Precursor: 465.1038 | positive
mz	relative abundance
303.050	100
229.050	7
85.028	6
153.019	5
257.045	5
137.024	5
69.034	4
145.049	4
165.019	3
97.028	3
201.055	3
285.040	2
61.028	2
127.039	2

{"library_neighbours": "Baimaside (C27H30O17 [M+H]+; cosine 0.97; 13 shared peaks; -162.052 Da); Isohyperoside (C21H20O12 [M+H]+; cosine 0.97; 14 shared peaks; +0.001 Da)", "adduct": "[M+H]+", "formula": "C21H20O12", "precursor_ion": "C21H21O12+", "fragments": "303.050 C15H11O7+, 257.045 C14H9O5+, 153.019 C7H5O4+, 145.049 C6H9O4+, 85.028 C4H5O2+, 69.034 C4H5O+", "diagnostic_ions": "153.019 = flavonoid A-ring RDA ion (1,3A+)", "class": "Phenylpropanoids and polyketides > Flavonoids > Flavonoid glycosides", "np_class": "Shikimates and Phenylpropanoids; Flavonoids; Flavonols", "smiles": "O=c1c(OC2OC(CO)C(O)C(O)C2O)c(-c2ccc(O)c(O)c2)oc2cc(O)cc(O)c12", "reported_from": "Hypericum perforatum, Malus pumila, Malus domestica, Crataegus monogyna, among others", "instrument": "Orbitrap ID-X", "collision_energy": "NCE 15/20/60 merged"}
